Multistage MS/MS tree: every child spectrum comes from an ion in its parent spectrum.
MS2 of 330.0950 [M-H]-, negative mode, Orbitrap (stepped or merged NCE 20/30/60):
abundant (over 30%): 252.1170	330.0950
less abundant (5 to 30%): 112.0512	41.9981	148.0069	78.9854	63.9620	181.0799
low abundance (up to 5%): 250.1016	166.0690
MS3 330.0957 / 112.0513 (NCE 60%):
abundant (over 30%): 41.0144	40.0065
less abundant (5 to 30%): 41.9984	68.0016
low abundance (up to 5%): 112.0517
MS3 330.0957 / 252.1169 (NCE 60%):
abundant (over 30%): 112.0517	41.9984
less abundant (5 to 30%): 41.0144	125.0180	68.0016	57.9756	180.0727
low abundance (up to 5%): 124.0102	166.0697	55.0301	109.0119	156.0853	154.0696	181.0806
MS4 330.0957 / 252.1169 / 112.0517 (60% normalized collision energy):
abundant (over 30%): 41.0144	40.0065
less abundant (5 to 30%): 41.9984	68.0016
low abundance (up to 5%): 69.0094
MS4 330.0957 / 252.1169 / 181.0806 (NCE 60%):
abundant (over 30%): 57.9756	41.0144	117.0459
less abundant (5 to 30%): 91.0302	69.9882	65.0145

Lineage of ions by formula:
C13H20N3O3S2-, minus CH2O2S gives C12H18N3OS-, minus C3H5NO gives C9H13N2S-
{"formula": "C13H21N3O3S2", "smiles": "CCC1CCc2nc(NC(=O)CN(C)S(C)(=O)=O)sc2C1"}
